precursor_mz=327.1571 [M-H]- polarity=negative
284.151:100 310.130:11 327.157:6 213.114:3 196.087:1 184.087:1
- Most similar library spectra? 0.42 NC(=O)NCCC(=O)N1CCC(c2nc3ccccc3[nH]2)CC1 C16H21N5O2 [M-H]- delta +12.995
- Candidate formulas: C16H20N6O2 (-1.2 ppm), C14H30FO3PS (+2.0 ppm), C13H29O7P (-2.2 ppm), C17H29O2PS (+5.5 ppm), C11H26FN4O4P (-9.7 ppm); 41 CHNOPSFCl formulas within 10 ppm
- State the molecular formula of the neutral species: C16H20N6O2
- Output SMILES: CC(NC(N)=O)C(=O)N1CCCC1c1nc(-c2ccccc2)n[nH]1
- Instrument: Bruker timsTOF Pro 2
- Collision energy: 20 eV
- CCS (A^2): 180.6
